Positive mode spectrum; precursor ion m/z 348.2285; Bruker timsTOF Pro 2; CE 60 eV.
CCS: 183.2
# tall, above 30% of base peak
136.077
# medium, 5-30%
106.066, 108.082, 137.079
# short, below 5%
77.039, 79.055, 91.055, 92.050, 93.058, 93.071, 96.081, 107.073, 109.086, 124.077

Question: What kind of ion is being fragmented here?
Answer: [M+H]+
Question: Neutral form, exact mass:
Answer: 347.2209
Question: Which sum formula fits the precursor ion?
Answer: C19H30N3O3+
Question: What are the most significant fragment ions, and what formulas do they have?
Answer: 136.077 C8H10NO+, 108.082 C7H10N+, 106.066 C7H8N+
Question: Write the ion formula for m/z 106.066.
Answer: C7H8N+
Question: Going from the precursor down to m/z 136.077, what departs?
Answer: C11H20N2O2
Question: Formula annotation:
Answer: C19H29N3O3
Question: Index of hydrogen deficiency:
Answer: 7
Question: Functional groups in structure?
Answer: urea, pyridine
Question: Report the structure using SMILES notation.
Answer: CCOC1CC(N(C)C(=O)NCc2ccc(C)n(C)c2=O)C12CCC2
